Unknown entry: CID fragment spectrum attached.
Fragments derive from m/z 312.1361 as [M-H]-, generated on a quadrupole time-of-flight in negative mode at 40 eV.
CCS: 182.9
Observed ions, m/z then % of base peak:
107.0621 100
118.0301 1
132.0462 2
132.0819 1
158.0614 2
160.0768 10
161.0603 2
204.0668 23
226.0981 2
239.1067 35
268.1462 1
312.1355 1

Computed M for [M-H]-: 312.1361 + 1.0073 = 313.1434
Tolerance 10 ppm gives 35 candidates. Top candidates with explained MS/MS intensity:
C14H20FN3O4 -1.3 ppm, 99%
C17H19N3O3 +2.3 ppm, 100%
C11H20N7O2P +5.6 ppm, 100%
C10H16FN9O2 +7.3 ppm, 100%
Candidate C17H19N3O3 preferred (+2.3 ppm, RDBE 10); candidates such as C11H20N7O2P achieve the same coverage only with more heteroatom kinds.
Product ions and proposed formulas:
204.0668 C11H10NO3-, loss of C6H8N2
160.0768 C10H10NO-, loss of C7H8N2O2
107.0621 C6H7N2-, loss of C11H11NO3
Interpreted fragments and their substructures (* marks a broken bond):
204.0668 *C(=O)Nc1ccc(CC(C)C(=O)O)cc1
107.0621 *c1cnc(C)nc1C
The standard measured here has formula C17H19N3O3 and structure Cc1ncc(C(=O)Nc2ccc(CC(C)C(=O)O)cc2)c(C)n1.
